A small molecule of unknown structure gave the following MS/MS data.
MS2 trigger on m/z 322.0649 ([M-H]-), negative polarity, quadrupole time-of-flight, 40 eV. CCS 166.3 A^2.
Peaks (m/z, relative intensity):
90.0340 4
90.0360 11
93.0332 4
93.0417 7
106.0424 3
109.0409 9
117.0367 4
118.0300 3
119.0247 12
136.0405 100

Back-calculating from [M-H]-, 322.0649 + 1.0073 yields a neutral mass of 323.0722 Da.
Q: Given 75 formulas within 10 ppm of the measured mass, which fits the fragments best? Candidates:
C9H17N5O4S2 -0.1 ppm, 100%
C14H11F2N3O4 +1.3 ppm, 100%
C11H12F3N3O5 -2.3 ppm, 100%
C17H10FN3O3 +4.8 ppm, 100%
Coverage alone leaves C14H11F2N3O4 and C9H17N5O4S2 tied. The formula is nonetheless C14H11F2N3O4 (+1.3 ppm, RDBE 10).
How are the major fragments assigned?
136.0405 C7H6NO2-, loss of C7H4F2N2O2
119.0247 C6H3N2O-, loss of C8H7F2NO3
118.0300 C7H4NO-, loss of C7H6F2N2O3
109.0409 C5H5N2O-, loss of C9H5F2NO3
90.0340 C6H4N-, loss of C8H6F2N2O4
Portions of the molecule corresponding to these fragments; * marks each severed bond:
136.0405 *Cc1ccccc1[N+](=O)[O-]
119.0247 *C(=O)Nc1ncccc1*
118.0300 *Cc1ccccc1[N+](*)=O
109.0409 *Nc1ncccc1O*
Note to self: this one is C(=O)(Cc1ccccc1[N+](=O)[O-])Nc1ncccc1OC(F)F, C14H11F2N3O4.
